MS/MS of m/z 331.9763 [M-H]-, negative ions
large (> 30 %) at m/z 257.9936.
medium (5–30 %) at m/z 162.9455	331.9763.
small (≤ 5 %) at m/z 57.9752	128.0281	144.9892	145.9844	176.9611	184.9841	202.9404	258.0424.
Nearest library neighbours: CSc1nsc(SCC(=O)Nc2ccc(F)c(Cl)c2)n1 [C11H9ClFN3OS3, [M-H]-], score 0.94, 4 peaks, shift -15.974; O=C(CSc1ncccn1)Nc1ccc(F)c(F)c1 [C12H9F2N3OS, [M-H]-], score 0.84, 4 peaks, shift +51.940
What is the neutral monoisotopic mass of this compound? 332.9846
What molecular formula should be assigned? C9H11N5OS4
Major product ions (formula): 257.9936 C7H8N5S3-; 162.9455 C3H3N2S3-; 145.9844 C3H4N3S2-
Annotation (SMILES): CCc1nnc(NC(=O)CSc2nc(SC)ns2)s1
MS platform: Orbitrap ID-X
Which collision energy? 20% (normalized)
